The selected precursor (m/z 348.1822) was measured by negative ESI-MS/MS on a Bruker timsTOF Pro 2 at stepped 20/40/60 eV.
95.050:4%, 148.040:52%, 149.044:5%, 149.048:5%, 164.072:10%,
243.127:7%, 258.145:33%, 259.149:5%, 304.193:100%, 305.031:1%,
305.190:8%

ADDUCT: [M-H]-
CANDIDATE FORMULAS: C19H27NO5 (+1.6 ppm), C20H28FNOS (+5.5 ppm), C17H24FN5O2 (-5.5 ppm), C19H28ClN3O (-7.5 ppm), C17H26F3NO3 (+8.6 ppm); 30 CHNOPSFCl formulas within 10 ppm
FORMULA: C19H27NO5
FRAGMENTS: 304.193 C18H26NO3-; 164.072 C9H10NO2-; 149.048 C8H7NO2-; 148.040 C8H6NO2-; 95.050 C6H7O-
SMILES: CCOC1CC(NC(=O)c2c(C)coc2CC(=O)O)C12CCCCC2
